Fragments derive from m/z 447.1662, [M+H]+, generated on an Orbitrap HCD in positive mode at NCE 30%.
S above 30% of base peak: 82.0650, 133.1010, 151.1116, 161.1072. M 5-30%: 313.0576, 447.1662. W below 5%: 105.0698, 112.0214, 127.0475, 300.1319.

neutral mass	446.1599
formula	C19H25F3N4O3S
fragments	313.0576 C9H12F3N4O3S+, 133.1010 C10H13+, 82.0650 C5H8N+
groups	sulfonamide; benzene ring; piperidine; trifluoromethyl
smiles	Cc1cc(C)c(C)c(S(=O)(=O)N2CCC(n3nc(C(F)(F)F)n(C)c3=O)CC2)c1C
